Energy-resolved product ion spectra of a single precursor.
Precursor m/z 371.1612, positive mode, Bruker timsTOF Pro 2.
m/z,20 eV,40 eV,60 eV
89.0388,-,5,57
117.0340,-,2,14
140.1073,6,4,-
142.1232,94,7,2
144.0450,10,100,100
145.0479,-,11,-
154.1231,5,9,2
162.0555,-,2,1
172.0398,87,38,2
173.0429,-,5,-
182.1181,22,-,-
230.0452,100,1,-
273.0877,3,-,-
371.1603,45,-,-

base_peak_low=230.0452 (C12H8NO4+); base_peak_high=144.0450 (C9H6NO+)
adduct: [M+H]+
formula: C20H22N2O5
smiles: O=C(OCC(=O)N1CCOC2CCCCC21)c1cc2ccccc2c(=O)[nH]1
name: 2-(octahydro-2H-1,4-benzoxazin-4-yl)-2-oxoethyl 1-oxo-1,2-dihydroisoquinoline-3-carboxylate
